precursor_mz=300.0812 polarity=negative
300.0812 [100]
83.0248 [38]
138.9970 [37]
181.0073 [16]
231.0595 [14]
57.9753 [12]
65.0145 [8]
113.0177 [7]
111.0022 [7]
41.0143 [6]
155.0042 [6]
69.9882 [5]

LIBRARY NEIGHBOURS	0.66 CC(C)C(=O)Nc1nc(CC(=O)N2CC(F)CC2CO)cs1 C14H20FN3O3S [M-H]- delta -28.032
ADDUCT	[M-H]-
FORMULA	C15H15N3O2S
FRAGMENTS	231.0595 C12H11N2OS-, 181.0073 C7H5N2O2S-, 138.9970 C5H3N2OS-, 113.0177 C4H5N2S-, 111.0022 C4H3N2S-
GROUPS	amide; benzene ring; thiazole
SMILES	CC(=O)Nc1nc(CC(=O)N2CCc3ccccc32)cs1
INSTRUMENT	Orbitrap ID-X, MSn scans merged into one pseudo-MS2
COLLISION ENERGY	NCE 20/40/45/60 merged
